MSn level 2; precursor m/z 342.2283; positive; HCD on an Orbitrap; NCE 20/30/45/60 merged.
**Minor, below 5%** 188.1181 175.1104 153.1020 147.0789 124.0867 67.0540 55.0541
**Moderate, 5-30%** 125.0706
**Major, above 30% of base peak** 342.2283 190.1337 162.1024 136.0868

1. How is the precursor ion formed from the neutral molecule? [M+H]+
2. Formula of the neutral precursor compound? C19H27N5O
3. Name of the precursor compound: 2-(3-{[(6-tert-butylpyridazin-3-yl)oxy]methyl}pyrrolidin-1-yl)-5-ethylpyrimidine
4. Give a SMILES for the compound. CCc1cnc(N2CCC(COc3ccc(C(C)(C)C)nn3)C2)nc1
